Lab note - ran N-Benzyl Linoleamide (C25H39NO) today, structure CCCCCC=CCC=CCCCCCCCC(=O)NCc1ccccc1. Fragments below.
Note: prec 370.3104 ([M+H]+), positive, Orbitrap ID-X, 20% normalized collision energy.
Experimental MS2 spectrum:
69.0694; I=3 = C5H9+ / 81.0693; I=4 = C6H9+ / 83.0850; I=4 = C6H11+ / 91.0537; I=100 = C7H7+ / 95.0850; I=4 = C7H11+ / 97.1006; I=4 = C7H13+ / 106.0645; I=9 = C7H8N+ / 108.0802; I=68 = C7H10N+ / 190.1221; I=4 = C12H16NO+ / 204.1379; I=6 = C13H18NO+ / 218.1538; I=5 = C14H20NO+ / 232.1694; I=4 = C15H22NO+ / 245.2257; I=4 = C18H29+ / 246.1851; I=4 = C16H24NO+ / 260.2004; I=3 = C17H26NO+ / 370.3101; I=54 = C25H40NO+
